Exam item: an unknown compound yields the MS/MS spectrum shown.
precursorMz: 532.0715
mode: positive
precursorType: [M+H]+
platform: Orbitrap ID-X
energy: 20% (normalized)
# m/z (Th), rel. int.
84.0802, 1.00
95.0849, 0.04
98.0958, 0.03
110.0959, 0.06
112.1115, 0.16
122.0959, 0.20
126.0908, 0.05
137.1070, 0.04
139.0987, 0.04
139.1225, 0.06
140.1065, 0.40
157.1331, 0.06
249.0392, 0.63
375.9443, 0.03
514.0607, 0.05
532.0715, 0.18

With [M+H]+ as the ion type, we get M = 532.0715 - 1.0073 = 531.0642.
The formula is C21H21F3IN3O2 (+2.2 ppm, RDBE 11).
Fragment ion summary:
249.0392 C13H6F3NO+, loss of C8H16IN2O
157.1331 C8H17N2O+, loss of C13H5F3INO
140.1065 C8H14NO+, loss of C13H8F3IN2O
139.1225 C8H15N2+, loss of C13H7F3INO2
122.0959 C8H12N+, loss of C13H10F3IN2O2
112.1115 C7H14N+, loss of C14H8F3IN2O2
84.0802 C5H10N+, loss of C16H12F3IN2O2; tetrahydropyridinium (piperidine type)
To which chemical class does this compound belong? Benzenoids > Benzene and substituted derivatives > Benzoic acids and derivatives
Here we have Cobimetinib, C21H21F3IN3O2, whose SMILES is O=C(c1ccc(F)c(F)c1Nc1ccc(I)cc1F)N1CC(O)(C2CCCCN2)C1.
